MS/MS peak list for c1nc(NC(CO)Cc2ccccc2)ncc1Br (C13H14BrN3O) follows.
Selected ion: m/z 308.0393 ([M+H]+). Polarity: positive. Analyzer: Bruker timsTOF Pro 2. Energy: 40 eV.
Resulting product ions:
91.055 | 100 (C7H7+)
173.967 | 26 (C4H5BrN3+)
117.071 | 22 (C9H9+)
105.071 | 6 (C8H9+)
185.967 | 5 (C5H5BrN3+)
115.055 | 5 (C9H7+)
CCS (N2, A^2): 160.3
